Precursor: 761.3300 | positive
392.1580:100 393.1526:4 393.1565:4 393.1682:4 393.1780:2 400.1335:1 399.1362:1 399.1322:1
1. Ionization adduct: [2M+Na]+
2. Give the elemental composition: C20H23N3O4
3. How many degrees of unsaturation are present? 11
4. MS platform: Bruker timsTOF Pro 2
5. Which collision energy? 20 eV
6. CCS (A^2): 277.1
